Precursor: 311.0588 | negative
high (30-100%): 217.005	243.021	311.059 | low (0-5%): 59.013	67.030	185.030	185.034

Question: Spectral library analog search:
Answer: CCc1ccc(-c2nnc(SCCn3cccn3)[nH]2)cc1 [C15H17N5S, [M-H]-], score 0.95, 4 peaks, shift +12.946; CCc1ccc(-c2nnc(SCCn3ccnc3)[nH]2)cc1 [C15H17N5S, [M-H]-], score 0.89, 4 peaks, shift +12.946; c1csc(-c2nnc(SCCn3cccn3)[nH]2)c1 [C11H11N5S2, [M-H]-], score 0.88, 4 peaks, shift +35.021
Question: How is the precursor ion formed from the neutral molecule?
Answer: [M-H]-
Question: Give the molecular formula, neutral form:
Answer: C13H11F3N4S
Question: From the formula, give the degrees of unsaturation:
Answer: 9
Question: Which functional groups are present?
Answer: nitrile, thioether, pyridine, imidazole, trifluoromethyl
Question: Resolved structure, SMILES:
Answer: c1(C#N)c(C(F)(F)F)cc(C)nc1SCCn1ccnc1
Question: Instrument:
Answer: Bruker timsTOF Pro 2
Question: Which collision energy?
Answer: 20 eV
Question: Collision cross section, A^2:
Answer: 162.9
